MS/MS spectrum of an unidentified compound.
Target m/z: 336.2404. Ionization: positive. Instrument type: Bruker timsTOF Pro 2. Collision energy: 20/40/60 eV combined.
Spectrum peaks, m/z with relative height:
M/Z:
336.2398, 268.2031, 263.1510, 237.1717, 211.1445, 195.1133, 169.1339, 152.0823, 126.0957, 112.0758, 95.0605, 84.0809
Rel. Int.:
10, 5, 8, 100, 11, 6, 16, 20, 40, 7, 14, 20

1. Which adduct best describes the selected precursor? [M+H]+
2. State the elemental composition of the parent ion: C17H30N5O2+
3. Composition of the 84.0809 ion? C5H10N+
4. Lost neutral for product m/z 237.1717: C5H9NO
5. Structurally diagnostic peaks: 84.0809 = tetrahydropyridinium (piperidine type)
6. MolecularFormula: C17H29N5O2
7. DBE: 6
8. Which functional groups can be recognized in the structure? amide; urea; piperidine; pyrazole
9. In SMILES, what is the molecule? C1CCN(C(=O)NCC(C)C)CC1C(=O)N(C)CCn1cccn1
